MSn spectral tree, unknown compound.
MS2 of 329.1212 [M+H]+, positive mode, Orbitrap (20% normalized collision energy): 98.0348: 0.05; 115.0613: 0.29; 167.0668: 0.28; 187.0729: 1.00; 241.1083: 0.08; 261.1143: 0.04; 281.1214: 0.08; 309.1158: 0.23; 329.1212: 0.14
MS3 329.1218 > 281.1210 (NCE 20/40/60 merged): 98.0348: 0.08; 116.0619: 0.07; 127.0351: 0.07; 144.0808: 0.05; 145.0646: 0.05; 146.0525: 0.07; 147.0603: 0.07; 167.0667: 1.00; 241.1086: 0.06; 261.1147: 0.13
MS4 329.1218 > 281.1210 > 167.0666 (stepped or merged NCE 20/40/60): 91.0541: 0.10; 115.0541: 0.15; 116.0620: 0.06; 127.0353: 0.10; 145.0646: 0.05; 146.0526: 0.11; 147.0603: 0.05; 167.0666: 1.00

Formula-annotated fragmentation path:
C14H16F3N4O2+ -(CHFO)-> C13H15F2N4O+ -(C3H6N4O)-> C10H9F2+
Formula: C14H15F3N4O2
Smiles: CC(C)(C(=O)NCc1n[nH]c(=O)[nH]1)c1cccc(C(F)(F)F)c1
